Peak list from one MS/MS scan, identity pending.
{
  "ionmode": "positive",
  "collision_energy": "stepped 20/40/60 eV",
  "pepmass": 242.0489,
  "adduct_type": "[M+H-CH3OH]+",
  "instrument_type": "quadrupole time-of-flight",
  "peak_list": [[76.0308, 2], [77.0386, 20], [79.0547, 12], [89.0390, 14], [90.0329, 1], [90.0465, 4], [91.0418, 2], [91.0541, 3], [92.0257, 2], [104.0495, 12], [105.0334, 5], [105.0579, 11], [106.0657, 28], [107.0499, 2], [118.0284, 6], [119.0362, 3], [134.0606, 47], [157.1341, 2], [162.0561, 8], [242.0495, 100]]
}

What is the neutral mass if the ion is [M+H-CH3OH]+? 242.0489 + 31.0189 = 273.0678 Da.
Elemental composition C11H15NO5S (+2.7 ppm, RDBE 5), picked from 31 formulas within 10 ppm.
Which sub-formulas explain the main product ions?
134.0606 C8H8NO+, loss of C2H4O3S
106.0657 C7H8N+, loss of C3H4O4S
89.0390 C7H5+, loss of C3H7NO4S
79.0547 C6H7+, loss of C4H5NO4S
77.0386 C6H5+, loss of C4H7NO4S; phenyl
Proposed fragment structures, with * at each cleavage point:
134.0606 *NCc1ccc(OC)c(*)c1
Formula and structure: C11H15NO5S; COC(=O)c1cc(CNS(C)(=O)=O)ccc1OC
